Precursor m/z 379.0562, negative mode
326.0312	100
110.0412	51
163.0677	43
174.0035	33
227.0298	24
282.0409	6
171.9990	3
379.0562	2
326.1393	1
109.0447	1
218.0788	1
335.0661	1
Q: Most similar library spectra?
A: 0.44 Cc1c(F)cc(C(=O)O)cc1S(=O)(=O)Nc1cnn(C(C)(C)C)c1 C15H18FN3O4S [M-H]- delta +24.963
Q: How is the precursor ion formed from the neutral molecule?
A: [M-H]-
Q: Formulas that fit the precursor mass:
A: C17H14F2N2O4S (-2.0 ppm), C19H12N2O7 (-2.6 ppm), C11H14ClFN6O6 (-3.3 ppm), C13H13F4N4O3P (-7.0 ppm), C17H14F6OS (-9.2 ppm); 191 CHNOPSFCl formulas within 10 ppm
Q: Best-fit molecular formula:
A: C17H14F2N2O4S
Q: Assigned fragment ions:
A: 326.0312 C14H10F2NO4S-, 163.0677 C9H8FN2-, 110.0412 C6H5FN-
Q: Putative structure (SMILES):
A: Cc1c(F)cc(C(=O)O)cc1S(=O)(=O)N(CCC#N)c1ccc(F)cc1
Q: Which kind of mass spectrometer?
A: Bruker timsTOF Pro 2
Q: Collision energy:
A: 20/40/60 eV combined
Q: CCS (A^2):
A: 182.7
